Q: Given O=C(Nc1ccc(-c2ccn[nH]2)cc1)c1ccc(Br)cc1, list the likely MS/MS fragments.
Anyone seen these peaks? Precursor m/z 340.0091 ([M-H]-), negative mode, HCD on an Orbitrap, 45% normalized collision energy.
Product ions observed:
41.998	67
78.918	786
141.045	29
156.045	75
184.051	999
312.002	30
340.008	210
